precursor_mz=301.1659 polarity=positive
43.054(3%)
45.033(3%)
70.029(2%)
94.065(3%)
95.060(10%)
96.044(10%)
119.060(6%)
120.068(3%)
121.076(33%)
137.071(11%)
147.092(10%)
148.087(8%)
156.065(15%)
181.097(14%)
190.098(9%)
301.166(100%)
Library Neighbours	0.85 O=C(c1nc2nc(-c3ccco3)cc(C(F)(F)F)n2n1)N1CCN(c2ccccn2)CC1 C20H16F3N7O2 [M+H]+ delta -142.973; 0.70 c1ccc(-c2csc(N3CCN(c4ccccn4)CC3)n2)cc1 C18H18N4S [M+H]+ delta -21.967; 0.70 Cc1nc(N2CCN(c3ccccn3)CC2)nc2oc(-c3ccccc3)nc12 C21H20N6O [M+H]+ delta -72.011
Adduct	[M+H]+
Formula	C16H20N4O2
Precursor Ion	C16H21N4O2+
Smiles	CC(C)c1cc(C(=O)N2CCN(c3ccccn3)CC2)no1
Instrument	Orbitrap ID-X
Collision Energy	NCE 20/45/60 merged
